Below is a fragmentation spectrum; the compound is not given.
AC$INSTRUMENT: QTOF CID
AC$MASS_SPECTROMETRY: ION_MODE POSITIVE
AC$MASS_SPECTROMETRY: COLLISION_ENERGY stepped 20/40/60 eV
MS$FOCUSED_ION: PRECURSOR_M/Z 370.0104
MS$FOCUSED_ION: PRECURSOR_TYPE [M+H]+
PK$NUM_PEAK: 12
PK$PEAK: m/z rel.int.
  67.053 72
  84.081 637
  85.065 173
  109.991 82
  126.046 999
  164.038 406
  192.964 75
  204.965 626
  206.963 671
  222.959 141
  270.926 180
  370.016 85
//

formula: C15H16BrNO3S
smiles: Brc1ccc(S(=O)(=O)NCC2CCCO2)c2ccccc12
